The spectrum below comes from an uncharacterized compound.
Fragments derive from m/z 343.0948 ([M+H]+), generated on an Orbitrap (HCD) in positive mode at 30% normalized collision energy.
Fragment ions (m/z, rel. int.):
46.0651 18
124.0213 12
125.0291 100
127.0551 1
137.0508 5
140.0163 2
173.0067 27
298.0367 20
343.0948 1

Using [M+H]+, the arithmetic 343.0948 - 1.0073 gives 342.0875 Da for M.
Elemental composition C15H19FN2O2S2 (+1.0 ppm, RDBE 7), picked from 53 formulas within 5 ppm.
Fragment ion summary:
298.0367 C13H13FNO2S2+, loss of dimethylamine or ethylamine (C2H7N)
173.0067 C7H6FO2S+, loss of C8H14N2S
125.0291 C6H7NS+, loss of C9H13FNO2S
124.0213 C6H6NS+, loss of C9H14FNO2S
46.0651 C2H8N+, loss of C13H12FNO2S2
Final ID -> Cc1cc(S(=O)(=O)NCC(c2ccsc2)N(C)C)ccc1F | C15H19FN2O2S2
